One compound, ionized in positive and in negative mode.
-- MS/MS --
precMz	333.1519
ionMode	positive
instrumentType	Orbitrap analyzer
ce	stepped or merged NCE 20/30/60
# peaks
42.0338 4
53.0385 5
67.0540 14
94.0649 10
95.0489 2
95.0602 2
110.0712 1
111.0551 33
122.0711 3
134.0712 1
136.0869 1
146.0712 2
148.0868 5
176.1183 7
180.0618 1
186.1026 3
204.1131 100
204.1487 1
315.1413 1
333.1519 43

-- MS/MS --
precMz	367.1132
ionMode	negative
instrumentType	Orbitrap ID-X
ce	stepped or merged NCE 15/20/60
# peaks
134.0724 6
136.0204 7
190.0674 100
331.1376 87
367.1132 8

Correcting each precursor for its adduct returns 332.1446 from 333.1519 as [M+H]+, 332.1438 from 367.1132 as [M+Cl]-.
- State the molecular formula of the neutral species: C17H18F2N4O
- Exercise: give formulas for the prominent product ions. from the [M+H]+ precursor, 204.1131 C11H14N3O+, 176.1183 C10H14N3+, 148.0868 C8H10N3+, 94.0649 C6H8N+, 67.0540 C5H7+
- Top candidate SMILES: Cc1ccc(N2CCCC(C(=O)Nc3ccc(F)cc3F)C2)nn1
